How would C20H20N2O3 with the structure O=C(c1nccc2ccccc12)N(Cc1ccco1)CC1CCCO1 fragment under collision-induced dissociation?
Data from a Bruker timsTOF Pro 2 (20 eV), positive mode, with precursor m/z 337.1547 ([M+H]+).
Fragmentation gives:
81.0342, 100 / 337.1554, 22 / 255.1137, 8 / 185.0718, 2
Collision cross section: 176.0
